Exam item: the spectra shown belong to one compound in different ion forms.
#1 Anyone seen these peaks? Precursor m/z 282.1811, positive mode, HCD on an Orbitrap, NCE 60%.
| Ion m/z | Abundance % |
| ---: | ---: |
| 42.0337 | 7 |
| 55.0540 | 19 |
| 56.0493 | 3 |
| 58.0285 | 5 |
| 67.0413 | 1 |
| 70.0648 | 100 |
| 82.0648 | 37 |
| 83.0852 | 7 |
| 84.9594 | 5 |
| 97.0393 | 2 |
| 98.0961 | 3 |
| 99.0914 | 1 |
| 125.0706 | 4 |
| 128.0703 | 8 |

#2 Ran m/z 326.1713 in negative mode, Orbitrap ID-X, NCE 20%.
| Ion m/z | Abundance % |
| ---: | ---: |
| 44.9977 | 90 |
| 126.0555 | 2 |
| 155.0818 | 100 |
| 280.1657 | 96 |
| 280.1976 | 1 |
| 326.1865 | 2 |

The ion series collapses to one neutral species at 281.1738 from 282.1811 as [M+H]+; 281.1731 from 326.1713 as [M+HCOO]-.
FORMULA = C14H23N3O3
FRAGMENTS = from the [M+HCOO]- precursor, 280.1657 C14H22N3O3-; 155.0818 C7H11N2O2-
SMILES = O=C1COC2(CCN(C(=O)NC3CCCCC3)CC2)N1
